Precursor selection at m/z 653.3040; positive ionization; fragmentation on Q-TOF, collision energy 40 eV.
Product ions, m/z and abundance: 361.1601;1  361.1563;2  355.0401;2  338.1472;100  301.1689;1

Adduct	[2M+Na]+
Formula	C17H21N3O3
Fragments	338.1472 C17H21N3NaO3+
